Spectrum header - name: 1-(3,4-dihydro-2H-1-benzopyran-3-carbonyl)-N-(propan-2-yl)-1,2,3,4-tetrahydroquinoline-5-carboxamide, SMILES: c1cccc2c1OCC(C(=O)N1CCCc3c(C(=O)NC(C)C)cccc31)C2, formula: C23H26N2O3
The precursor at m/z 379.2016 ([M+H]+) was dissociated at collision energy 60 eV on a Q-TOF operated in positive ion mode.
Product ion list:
77.039 21
79.055 20
103.055 16
105.070 100
106.066 95
107.050 13
130.065 17
131.073 11
132.081 27
133.065 37
134.097 39
146.097 18
158.059 17
160.076 19
175.050 24
186.091 25
CCS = 197.5
